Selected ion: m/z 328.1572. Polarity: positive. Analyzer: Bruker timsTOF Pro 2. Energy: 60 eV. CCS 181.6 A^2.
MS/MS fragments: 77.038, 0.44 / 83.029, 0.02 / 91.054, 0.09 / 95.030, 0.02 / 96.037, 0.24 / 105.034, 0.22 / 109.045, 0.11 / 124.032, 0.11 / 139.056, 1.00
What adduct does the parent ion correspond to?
[M+H]+
Monoisotopic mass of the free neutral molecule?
327.1495
Which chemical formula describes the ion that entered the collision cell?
C17H19FN5O+
List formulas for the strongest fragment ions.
139.056 C8H8FO+, 109.045 C7H6F+, 105.034 C7H5O+, 96.037 C6H5F+, 91.054 C7H7+, 77.038 C6H5+
Give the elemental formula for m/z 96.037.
C6H5F+
Proposed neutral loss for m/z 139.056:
C9H11N5
Diagnostic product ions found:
109.045 = fluorobenzyl; 91.054 = benzyl/tropylium; 77.038 = phenyl
Proposed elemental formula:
C17H18FN5O
RDBE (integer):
11
Which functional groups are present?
methoxy; tertiary amine; aniline nitrogen; nitrile; benzene ring; piperazine; aryl fluoride
Structure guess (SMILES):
COc1ccc(CN2CCN(c3nccnc3C#N)CC2)cc1F
What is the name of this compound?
3-{4-[(3-fluoro-4-methoxyphenyl)methyl]piperazin-1-yl}pyrazine-2-carbonitrile
